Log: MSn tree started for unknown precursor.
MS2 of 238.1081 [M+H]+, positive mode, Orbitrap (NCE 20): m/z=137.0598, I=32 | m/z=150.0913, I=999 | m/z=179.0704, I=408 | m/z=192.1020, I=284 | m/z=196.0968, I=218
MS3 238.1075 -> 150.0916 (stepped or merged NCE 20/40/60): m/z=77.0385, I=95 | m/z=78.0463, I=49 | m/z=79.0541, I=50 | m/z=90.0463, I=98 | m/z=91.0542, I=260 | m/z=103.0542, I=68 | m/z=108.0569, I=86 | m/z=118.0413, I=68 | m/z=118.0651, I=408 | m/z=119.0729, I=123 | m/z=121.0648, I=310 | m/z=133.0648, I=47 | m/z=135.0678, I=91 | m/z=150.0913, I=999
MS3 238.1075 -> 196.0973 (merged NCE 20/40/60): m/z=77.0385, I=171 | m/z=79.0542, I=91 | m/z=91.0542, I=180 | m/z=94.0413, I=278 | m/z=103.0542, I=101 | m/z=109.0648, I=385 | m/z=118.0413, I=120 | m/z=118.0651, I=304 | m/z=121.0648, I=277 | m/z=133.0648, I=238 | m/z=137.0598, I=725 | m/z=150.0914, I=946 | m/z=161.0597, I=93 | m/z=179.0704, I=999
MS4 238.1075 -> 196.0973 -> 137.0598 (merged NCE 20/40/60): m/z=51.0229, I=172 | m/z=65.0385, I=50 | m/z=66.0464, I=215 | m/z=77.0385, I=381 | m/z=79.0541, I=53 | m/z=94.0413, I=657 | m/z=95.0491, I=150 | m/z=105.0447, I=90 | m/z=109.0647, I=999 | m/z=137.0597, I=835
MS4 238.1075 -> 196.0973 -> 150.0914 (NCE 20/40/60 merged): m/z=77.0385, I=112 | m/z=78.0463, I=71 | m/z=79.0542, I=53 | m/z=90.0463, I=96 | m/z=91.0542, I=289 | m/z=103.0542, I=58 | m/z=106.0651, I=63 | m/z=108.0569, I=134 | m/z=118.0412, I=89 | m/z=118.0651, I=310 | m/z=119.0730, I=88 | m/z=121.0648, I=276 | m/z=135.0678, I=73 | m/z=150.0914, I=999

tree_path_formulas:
C12H16NO4+ -(C3H4O3)-> C9H12NO+
C12H16NO4+ -(C2H2O)-> C10H14NO3+ -(C2H5NO)-> C8H9O2+
C12H16NO4+ -(C2H2O)-> C10H14NO3+ -(CH2O2)-> C9H12NO+
formula: C12H15NO4
class: Amino acids, peptides, and analogues
smiles: COc1ccc(CC(NC(C)=O)C(=O)O)cc1
name: 2-acetamido-3-(4-methoxyphenyl)propanoic Acid
